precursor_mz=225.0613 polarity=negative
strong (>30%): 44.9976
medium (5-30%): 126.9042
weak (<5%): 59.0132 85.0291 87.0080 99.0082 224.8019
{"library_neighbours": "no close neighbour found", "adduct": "[M+HCOO]-", "neutral_mass": "180.0634", "formula": "C6H12O6", "precursor_ion": "C7H13O8-", "np_class": "Carbohydrates; Polyols; Cyclitols", "groups": "alcohol", "smiles": "OC1C(O)C(O)C(O)C(O)C1O", "name": "inositol", "reported_from": "Glycine max, Pisum sativum, Phaseolus vulgaris, Cornus florida and others", "instrument": "Orbitrap ID-X", "collision_energy": "NCE 60"}
